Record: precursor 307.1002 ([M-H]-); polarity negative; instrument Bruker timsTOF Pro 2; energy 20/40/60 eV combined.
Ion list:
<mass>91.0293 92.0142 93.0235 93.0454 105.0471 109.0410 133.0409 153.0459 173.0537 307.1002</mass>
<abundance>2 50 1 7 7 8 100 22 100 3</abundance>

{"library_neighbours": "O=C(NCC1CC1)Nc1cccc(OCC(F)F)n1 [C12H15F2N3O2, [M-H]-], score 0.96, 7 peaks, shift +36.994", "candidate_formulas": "C9H17FN6O3S (+2.6 ppm), C14H14F2N4O2 (-3.3 ppm), C10H10F2N10 (+5.5 ppm), C11H15F3N4O3 (-7.0 ppm), C19H16O4 (+8.5 ppm); 45 CHNOPSFCl formulas within 10 ppm", "formula": "C14H14F2N4O2", "fragments": "173.0537 C7H7F2N2O-; 133.0409 C7H5N2O-; 92.0142 C5H2NO-", "smiles": "c1ccc(NC(=O)NCc2ccncc2)nc1OCC(F)F"}
